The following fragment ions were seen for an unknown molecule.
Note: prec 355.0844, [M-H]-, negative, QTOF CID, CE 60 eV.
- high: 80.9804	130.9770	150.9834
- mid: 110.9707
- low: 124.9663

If [M-H]- is correct, the neutral compound is 355.0844 + 1.0073 = 356.0917 Da.
Of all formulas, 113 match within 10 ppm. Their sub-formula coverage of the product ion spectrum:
C15H15F3N4OS -0.5 ppm, 100%
C14H17ClF4N2O2 +0.6 ppm, 100%
C13H17F4N2O3P +1.1 ppm, 100%
C9H18Cl2F4N6 +3.0 ppm, 100%
C14H19F3O5S +3.2 ppm, 100%
Coverage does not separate C15H15F3N4OS from C9H18Cl2F4N6; the formula is C15H15F3N4OS (-0.5 ppm, RDBE 9).
So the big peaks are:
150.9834 C5H2F3S-, loss of C10H12N4O
130.9770 C5HF2S-, loss of C10H13FN4O
110.9707 C5FS-, loss of C10H14F2N4O
80.9804 C4HS-, loss of C11H13F3N4O
Substructures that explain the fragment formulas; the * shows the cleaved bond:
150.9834 *c1cscc1C(F)(F)F
80.9804 *c1cscc1*
Identified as O=C(NCC1CCCN1c1cccnn1)c1cscc1C(F)(F)F (molecular formula C15H15F3N4OS).
